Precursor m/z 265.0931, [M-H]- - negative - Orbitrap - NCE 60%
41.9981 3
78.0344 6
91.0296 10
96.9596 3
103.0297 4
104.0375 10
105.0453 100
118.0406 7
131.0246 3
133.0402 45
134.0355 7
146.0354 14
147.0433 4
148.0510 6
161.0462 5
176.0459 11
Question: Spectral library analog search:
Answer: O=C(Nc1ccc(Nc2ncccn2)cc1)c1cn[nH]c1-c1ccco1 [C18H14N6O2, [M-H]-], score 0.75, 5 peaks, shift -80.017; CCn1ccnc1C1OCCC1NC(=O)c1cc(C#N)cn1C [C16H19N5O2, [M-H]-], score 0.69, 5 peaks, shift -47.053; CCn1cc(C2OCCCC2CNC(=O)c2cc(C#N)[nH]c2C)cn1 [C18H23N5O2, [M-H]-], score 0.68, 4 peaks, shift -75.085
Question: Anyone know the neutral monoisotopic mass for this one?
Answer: 266.1015
Question: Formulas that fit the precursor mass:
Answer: C11H17ClF2N2O (+2.4 ppm), C11H22O3S2 (-2.5 ppm), C9H16F2N4OS (-3.4 ppm), C11H14N4O4 (-4.2 ppm), C9H13F3N4O2 (+4.9 ppm); 10 CHNOPSFCl formulas within 5 ppm
Question: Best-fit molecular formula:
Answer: C11H14N4O4
Question: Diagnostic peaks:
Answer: 41.9981 = cyanate
Question: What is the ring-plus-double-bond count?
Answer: 7
Question: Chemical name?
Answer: Forodesine
Question: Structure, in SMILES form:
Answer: O=c1nc[nH]c2c(C3NC(CO)C(O)C3O)c[nH]c12
